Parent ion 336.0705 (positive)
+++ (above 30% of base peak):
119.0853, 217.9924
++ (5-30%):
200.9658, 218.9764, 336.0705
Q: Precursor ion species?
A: [M+H]+
Q: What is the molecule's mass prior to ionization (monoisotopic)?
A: 335.0633
Q: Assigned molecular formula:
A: C15H18BrN3O
Q: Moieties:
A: amide, benzene ring, pyrazole, aryl bromide
Q: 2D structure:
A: Brc1c(C(=O)NC(C)c2ccc(C)cc2)nn(C)c1C
Q: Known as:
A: 4-bromo-1,5-dimethyl-N-[1-(4-methylphenyl)ethyl]-1H-pyrazole-3-carboxamide
Q: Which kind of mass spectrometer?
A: Orbitrap ID-X
Q: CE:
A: 15% (normalized)
